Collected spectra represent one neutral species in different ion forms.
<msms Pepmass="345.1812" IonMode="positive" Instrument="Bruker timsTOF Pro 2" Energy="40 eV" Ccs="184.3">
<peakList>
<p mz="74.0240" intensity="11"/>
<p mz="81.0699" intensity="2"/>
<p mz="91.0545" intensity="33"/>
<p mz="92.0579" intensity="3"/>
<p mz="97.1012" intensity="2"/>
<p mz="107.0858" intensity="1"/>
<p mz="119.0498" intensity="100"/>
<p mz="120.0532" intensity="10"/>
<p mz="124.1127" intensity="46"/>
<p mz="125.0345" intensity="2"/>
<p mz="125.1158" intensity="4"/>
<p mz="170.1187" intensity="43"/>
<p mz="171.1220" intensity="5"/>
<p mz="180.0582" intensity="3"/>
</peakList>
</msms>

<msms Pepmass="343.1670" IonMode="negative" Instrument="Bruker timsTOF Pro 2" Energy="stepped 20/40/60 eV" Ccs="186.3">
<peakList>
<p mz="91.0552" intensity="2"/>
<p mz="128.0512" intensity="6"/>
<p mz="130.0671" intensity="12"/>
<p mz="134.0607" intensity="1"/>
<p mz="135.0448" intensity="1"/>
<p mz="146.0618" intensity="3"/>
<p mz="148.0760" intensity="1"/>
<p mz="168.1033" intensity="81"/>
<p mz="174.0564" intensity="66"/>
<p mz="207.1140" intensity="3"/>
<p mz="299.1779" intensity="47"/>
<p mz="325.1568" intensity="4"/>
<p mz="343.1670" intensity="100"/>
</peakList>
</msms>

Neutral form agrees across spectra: 344.1739 from 345.1812 as [M+H]+; 344.1743 from 343.1670 as [M-H]-.
1. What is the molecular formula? C19H24N2O4
2. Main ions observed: from the [M+H]+ precursor, 170.1187 C9H16NO2+, 124.1127 C8H14N+, 119.0498 C8H7O+, 91.0545 C7H7+, 74.0240 C2H4NO2+
3. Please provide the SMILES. Cc1ccccc1C(=O)NCC(=O)N1C(C(=O)O)CC2CCCCC21
